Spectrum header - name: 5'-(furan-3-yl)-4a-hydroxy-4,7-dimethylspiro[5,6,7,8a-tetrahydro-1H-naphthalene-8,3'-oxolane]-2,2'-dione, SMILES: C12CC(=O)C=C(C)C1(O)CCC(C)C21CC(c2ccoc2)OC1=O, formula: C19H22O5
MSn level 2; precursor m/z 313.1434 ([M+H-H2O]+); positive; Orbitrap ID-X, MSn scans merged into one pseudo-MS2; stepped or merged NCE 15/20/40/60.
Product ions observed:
intense, over 30%: 184.0885	199.1120	217.1227
moderate, 5 to 30%: 105.0697	141.0699	169.0650	267.1384	313.1446
